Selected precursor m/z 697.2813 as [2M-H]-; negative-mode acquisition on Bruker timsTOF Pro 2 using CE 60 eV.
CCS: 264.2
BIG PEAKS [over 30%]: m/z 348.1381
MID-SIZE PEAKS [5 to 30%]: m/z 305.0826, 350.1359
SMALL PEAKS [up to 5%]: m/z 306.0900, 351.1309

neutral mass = 349.1445
formula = C19H24ClNO3
smiles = CC(C)C(NC(=O)C1CC2(CC(C(=O)O)C2)C1)c1ccc(Cl)cc1
